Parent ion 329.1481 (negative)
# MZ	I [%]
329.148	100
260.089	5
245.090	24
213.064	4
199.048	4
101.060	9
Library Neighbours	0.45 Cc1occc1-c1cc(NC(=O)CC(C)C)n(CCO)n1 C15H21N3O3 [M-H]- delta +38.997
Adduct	[M-H]-
Neutral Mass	330.1555
Formula	C16H21F3N2O2
Smiles	CC(C)CC(=O)Nc1cc(C(F)(F)F)ccc1N1CCOCC1
Instrument	Orbitrap ID-X
Collision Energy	NCE 20
